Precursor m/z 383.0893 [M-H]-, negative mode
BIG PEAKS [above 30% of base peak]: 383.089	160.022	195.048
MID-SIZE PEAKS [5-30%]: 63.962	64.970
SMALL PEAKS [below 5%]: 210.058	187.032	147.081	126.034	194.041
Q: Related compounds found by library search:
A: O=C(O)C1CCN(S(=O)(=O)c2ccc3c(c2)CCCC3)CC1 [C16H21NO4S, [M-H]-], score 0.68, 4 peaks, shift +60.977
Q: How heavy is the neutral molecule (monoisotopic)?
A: 384.0966
Q: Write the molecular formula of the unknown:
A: C20H20N2O2S2
Q: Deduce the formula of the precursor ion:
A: C20H19N2O2S2-
Q: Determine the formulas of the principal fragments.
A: 210.058 C10H12NO2S-, 195.048 C10H11O2S-, 187.032 C10H7N2S-, 160.022 C9H6NS-, 64.970 HO2S-, 63.962 O2S-
Q: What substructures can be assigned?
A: sulfonamide; benzene ring; pyridine; thiophene
Q: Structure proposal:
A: c1ccsc1-c1ncccc1CNS(=O)(=O)c1ccc2c(c1)CCCC2
Q: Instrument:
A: Orbitrap ID-X
Q: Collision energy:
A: merged NCE 20/45/60
